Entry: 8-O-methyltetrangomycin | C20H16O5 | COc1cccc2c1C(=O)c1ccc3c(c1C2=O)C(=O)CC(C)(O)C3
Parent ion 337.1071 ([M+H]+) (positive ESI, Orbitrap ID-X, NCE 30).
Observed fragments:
319.0965:100 291.1018:31 295.0967:27 337.1071:6 273.0913:6 277.0861:5 301.0860:4 263.1064:4
